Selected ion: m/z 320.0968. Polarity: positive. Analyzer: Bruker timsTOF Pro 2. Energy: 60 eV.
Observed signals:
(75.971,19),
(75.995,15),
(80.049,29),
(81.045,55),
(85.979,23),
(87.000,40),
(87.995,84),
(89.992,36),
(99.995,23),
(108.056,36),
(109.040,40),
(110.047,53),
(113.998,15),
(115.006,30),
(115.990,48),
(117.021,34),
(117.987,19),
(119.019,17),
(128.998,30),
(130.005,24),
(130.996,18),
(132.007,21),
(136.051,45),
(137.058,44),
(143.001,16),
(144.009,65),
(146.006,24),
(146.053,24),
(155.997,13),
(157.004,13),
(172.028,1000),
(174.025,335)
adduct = [M+H]+
formula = C16H15ClFN3O
smiles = O=c1c(Cl)c(N2CC=C(c3ccc(F)cc3)CC2)cnn1C
name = 4-chloro-5-[4-(4-fluorophenyl)-1,2,3,6-tetrahydropyridin-1-yl]-2-methyl-2,3-dihydropyridazin-3-one
